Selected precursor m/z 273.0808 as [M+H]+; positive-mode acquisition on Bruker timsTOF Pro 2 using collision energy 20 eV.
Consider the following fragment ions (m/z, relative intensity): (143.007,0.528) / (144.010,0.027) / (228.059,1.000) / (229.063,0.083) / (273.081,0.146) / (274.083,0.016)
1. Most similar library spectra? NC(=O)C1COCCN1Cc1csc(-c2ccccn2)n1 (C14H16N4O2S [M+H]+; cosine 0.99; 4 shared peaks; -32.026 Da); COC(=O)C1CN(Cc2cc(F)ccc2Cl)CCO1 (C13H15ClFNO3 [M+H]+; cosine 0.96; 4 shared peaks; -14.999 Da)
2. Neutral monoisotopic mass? 272.0728
3. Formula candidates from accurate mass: C9H17FO6S (+2.0 ppm), C12H14ClFN2O2 (+2.7 ppm), C11H14FN2O3P (+3.4 ppm), C11H19Cl2FO2 (-4.0 ppm), C13H9FN4O2 (+9.4 ppm); 33 CHNOPSFCl formulas within 10 ppm
4. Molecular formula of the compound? C12H14ClFN2O2
5. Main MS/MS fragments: 228.059 C11H12ClFNO+, 143.007 C7H5ClF+
6. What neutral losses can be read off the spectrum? CH3NO (formamide (or NH3 + CO)) to 228.059
7. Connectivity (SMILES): c1cc(CN2CCOCC2C(N)=O)cc(F)c1Cl
